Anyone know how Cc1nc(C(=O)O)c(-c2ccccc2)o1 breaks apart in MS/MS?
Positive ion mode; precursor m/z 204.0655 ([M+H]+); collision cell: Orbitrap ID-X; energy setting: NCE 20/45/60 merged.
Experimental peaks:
Intense [> 30 %]: [105.033,204.065 [C11H10NO3+]]
Moderate [5–30 %]: [77.038 [C6H5+],95.049,103.054,130.065 [C9H8N+],176.071 [C10H10NO2+],186.055 [C11H8NO2+]]
Faint [≤ 5 %]: [53.038]
